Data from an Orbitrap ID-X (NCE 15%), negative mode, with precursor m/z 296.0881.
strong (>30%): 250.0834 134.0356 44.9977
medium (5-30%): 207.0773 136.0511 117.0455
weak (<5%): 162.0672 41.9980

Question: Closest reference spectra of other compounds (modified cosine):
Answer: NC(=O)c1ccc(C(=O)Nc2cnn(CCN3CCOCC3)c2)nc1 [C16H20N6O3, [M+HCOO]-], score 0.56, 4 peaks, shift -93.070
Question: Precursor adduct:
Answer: [M+HCOO]-
Question: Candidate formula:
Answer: C11H13N3O4
Question: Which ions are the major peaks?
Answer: 250.0834 C11H12N3O4-; 207.0773 C10H11N2O3-; 136.0511 C6H6N3O-; 134.0356 C6H4N3O-; 117.0455 C7H5N2-
Question: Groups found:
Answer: alcohol; pyrimidine; alkyne
Question: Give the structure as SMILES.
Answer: C#Cc1cn(C2CC(O)C(CO)O2)c(=O)nc1N
Question: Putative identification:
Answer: 5-Ethynyl-2'-deoxycytidine
